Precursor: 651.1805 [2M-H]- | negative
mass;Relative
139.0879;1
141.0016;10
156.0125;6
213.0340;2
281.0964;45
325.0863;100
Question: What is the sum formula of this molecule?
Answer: C14H18N2O5S
Question: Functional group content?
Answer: carboxylic acid; amide; sulfonamide; benzene ring
Question: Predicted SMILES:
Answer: C(=O)(CNS(=O)(=O)c1ccc(C(=O)O)cc1)NC1CC1CC
Question: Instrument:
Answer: Bruker timsTOF Pro 2
Question: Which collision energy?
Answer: stepped 20/40/60 eV
Question: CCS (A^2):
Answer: 238.1
